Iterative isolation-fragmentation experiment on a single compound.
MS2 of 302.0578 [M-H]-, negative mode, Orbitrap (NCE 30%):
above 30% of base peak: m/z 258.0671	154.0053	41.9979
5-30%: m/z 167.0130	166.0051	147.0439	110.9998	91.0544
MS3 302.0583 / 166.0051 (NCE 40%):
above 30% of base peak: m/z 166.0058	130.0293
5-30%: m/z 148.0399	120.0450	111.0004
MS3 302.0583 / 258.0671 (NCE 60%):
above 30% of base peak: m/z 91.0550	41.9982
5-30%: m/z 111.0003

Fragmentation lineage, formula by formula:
C16H13ClNO3-, minus CO2 gives C15H13ClNO-
Formula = C16H14ClNO3
Smiles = O=C(O)C(Cc1ccccc1)NC(=O)c1ccc(Cl)cc1
